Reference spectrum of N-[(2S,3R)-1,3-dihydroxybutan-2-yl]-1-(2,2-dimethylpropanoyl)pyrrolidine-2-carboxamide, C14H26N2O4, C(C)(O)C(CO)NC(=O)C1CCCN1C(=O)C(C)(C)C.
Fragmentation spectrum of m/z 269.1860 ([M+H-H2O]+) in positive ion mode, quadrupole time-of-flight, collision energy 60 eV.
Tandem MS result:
70.066/1.00, 81.060/0.03, 95.062/0.03, 98.062/0.10, 116.073/0.12, 121.076/0.04, 137.107/0.03
Collision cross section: 161.3
